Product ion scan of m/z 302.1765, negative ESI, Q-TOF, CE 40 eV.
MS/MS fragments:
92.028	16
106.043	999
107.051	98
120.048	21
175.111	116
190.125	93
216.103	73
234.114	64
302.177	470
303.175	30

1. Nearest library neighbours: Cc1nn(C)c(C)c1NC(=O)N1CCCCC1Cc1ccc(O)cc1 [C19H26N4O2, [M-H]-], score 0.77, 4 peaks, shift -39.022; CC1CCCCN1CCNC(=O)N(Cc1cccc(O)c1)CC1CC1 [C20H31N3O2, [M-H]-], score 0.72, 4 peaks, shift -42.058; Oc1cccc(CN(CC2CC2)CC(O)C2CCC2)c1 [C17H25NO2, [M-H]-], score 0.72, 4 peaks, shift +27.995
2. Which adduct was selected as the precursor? [M-H]-
3. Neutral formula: C18H25NO3
4. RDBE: 7
5. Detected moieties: carboxylic acid, tertiary amine, benzene ring, piperidine
6. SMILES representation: O=C(O)C1CCCCN1Cc1cccc(OC2CCCC2)c1
